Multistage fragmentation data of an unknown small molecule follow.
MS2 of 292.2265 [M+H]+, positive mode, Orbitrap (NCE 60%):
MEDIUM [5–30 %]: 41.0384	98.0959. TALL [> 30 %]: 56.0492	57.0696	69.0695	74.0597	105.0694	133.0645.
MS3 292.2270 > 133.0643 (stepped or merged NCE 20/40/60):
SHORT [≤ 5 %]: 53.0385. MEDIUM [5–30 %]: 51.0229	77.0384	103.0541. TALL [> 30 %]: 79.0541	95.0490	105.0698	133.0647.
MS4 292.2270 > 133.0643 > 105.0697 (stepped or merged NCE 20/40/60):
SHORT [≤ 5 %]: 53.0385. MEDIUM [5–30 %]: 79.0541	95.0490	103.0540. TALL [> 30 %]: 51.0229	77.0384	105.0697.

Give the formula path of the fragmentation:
C18H30NO2+ -(C9H21NO)-> C9H9O+ -(CO)-> C8H9+
What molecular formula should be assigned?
C18H29NO2
Any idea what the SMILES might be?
C(NC1CCCC1)C(O)COc1ccc(C(C)(C)C)cc1
Give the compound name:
1-(4-tert-butylphenoxy)-3-(cyclopentylamino)propan-2-ol
